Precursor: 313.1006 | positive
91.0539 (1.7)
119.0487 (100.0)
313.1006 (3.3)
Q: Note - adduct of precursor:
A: [M+H]+
Q: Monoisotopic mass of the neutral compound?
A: 312.0932
Q: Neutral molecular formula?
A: C17H16N2O2S
Q: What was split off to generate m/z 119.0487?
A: C9H10N2OS
Q: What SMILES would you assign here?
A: CCOc1ccc2nc(NC(=O)c3ccccc3C)sc2c1
Q: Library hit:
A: N-(6-ethoxy-1,3-benzothiazol-2-yl)-2-methylbenzamide
Q: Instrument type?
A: Orbitrap ID-X
Q: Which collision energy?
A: NCE 30
